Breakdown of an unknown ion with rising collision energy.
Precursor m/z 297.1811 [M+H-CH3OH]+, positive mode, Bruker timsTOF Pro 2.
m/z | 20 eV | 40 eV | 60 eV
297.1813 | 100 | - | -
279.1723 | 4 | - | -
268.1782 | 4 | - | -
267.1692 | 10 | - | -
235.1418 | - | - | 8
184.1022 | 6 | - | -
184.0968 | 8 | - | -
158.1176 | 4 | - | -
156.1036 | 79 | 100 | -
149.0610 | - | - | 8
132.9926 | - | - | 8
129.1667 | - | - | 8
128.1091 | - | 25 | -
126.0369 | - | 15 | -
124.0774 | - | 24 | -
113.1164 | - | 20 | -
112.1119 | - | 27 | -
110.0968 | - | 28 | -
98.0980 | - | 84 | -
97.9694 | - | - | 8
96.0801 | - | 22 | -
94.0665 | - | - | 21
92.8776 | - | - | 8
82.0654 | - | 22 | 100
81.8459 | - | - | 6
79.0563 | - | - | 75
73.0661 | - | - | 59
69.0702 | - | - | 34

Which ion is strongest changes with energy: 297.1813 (C15H25N2O4+) at the low end, 82.0654 (C5H8N+) at the high end.
Formula: C16H28N2O5
Name: methyl (3S,4S)-1-{[(4-methoxyoxan-4-yl)methyl]carbamoyl}-3,4-dimethylpyrrolidine-3-carboxylate
Smiles: COC(=O)C1(C)CN(C(=O)NCC2(OC)CCOCC2)CC1C
